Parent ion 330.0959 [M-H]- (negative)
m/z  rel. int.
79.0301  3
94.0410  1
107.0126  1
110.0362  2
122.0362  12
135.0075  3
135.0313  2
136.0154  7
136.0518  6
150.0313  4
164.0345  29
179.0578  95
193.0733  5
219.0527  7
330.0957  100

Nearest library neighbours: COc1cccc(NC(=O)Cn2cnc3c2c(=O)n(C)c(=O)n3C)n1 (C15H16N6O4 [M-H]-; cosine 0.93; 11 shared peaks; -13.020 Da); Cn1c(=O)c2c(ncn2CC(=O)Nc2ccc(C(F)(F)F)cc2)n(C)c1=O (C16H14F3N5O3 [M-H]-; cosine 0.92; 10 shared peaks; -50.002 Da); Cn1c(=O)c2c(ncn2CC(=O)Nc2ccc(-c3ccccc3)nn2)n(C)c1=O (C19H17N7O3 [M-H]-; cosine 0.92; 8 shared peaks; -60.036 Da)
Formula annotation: C13H13N7O4
Translate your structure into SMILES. Cn1c(=O)c2c(ncn2CC(=O)Nc2ccc(O)nn2)n(C)c1=O
Which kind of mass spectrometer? Bruker timsTOF Pro 2
CE: stepped 20/40/60 eV
CCS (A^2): 178.3
